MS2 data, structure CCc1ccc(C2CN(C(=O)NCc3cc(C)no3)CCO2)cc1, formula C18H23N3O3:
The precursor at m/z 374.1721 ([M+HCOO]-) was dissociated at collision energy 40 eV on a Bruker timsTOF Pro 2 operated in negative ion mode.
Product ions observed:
#m/z	Relative [%]	Ion
96.007	5
96.010	8	C4H2NO2-
109.041	5	C5H5N2O-
131.050	3	C9H7O-
133.065	40	C9H9O-
137.036	4	C6H5N2O2-
147.079	10
147.083	13	C10H11O-
160.113	100	C11H14N-
180.076	4	C8H10N3O2-
190.123	18	C12H16NO-
287.147	3
